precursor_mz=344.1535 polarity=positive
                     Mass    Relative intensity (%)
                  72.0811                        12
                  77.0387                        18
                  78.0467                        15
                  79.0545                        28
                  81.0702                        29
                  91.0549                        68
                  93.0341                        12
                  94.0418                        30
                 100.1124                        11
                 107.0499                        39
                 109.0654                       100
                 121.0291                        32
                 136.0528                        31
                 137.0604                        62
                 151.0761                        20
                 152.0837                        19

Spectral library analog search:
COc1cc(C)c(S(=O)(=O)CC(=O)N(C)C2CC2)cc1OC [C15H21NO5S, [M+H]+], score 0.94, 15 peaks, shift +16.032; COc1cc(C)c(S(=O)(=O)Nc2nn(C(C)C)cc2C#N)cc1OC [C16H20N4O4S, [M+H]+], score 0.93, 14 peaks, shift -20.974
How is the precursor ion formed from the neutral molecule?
[M+H]+
What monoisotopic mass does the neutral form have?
343.1453
Assigned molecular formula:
C16H25NO5S
Any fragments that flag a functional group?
77.0387 = phenyl
Structure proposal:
CCN(CC)C(=O)C(C)S(=O)(=O)c1cc(OC)c(OC)cc1C
MS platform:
Bruker timsTOF Pro 2
CE:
60 eV
Collision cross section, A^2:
177.0
